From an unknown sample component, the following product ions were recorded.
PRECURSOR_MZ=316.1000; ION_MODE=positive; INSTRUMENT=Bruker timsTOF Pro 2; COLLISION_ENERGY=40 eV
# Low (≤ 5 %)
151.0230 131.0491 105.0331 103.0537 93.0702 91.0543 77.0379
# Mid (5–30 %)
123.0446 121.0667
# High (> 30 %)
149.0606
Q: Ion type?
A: [M+H]+
Q: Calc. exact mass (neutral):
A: 315.0929
Q: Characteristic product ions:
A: 91.0543 = benzyl/tropylium, 77.0379 = phenyl
Q: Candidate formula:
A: C17H17NO3S
Q: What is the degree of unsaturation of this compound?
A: 10
Q: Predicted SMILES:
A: c1(SC)ccccc1C(=O)NCc1ccc2c(c1)OCCO2
